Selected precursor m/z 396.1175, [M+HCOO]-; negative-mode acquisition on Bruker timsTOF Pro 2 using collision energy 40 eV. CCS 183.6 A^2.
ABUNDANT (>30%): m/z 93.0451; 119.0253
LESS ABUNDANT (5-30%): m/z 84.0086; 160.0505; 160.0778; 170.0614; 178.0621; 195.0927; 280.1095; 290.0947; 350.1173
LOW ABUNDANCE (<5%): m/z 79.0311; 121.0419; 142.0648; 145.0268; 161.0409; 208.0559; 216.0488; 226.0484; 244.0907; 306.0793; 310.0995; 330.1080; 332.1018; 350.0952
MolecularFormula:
C17H16F3N3O2
Proposed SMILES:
C(F)(F)(F)c1ccccc1C1CC(O)CN1C(=O)Cc1cncnc1
